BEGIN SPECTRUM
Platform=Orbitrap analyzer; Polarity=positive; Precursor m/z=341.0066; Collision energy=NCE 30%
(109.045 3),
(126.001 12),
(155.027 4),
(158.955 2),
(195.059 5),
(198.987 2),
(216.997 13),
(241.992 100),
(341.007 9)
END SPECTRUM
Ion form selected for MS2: [M+H]+
Assigned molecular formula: C12H13BrN4OS
Assign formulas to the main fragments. 241.992 C8H9BrN3O+; 195.059 C9H11N2OS+; 155.027 C6H7N2OS+; 126.001 C5H4NOS+
Product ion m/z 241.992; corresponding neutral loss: C4H5NS
Number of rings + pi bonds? 8
Canonical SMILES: Cc1ncsc1C(=O)N1CC(Cn2cc(Br)cn2)C1
